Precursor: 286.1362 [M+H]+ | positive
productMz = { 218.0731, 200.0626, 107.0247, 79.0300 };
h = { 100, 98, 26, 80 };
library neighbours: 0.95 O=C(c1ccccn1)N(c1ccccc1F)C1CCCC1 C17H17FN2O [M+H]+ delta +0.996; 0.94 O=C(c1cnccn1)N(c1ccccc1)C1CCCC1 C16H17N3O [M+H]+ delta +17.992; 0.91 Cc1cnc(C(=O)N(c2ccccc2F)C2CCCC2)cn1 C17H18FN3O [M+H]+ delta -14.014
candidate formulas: C13H17F2N3O2 (+0.1 ppm), C16H16FN3O (+4.1 ppm), C11H16F5N3 (+8.7 ppm); 20 CHNOPSFCl formulas within 10 ppm
formula: C16H16FN3O
precursor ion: C16H17FN3O+
fragments: 218.0731 C11H9FN3O+; 200.0626 C11H7FN3+; 107.0247 C5H3N2O+
smiles: c1(C(=O)N(c2ccccc2F)C2CCCC2)cnccn1
instrument: Bruker timsTOF Pro 2
collision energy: stepped 20/40/60 eV
ccs: 160.0
